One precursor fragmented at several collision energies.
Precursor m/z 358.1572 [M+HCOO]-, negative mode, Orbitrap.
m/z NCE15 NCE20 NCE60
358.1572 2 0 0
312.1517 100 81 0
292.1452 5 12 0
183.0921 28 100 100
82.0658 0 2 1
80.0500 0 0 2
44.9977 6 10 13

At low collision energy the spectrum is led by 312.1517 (C18H19FN3O-); at high energy, 183.0921 (C12H11N2-) takes over.
FRAGMENTS: 312.1517 C18H19FN3O-; 292.1452 C18H18N3O-; 183.0921 C12H11N2-
FORMULA: C18H20FN3O
SMILES: Cc1cc(NC(=O)NC2CC(C)(F)C2)ccc1-c1ccncc1
